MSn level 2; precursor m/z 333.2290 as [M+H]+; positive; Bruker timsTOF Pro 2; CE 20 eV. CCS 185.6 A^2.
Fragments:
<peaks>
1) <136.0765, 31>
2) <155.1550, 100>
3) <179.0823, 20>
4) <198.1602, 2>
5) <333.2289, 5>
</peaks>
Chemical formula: C18H28N4O2. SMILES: Cc1cc(C)c(CNC(=O)N2CCN(C3CCCC3)CC2)c(=O)[nH]1. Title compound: 4-cyclopentyl-N-[(4,6-dimethyl-2-oxo-1,2-dihydropyridin-3-yl)methyl]piperazine-1-carboxamide.
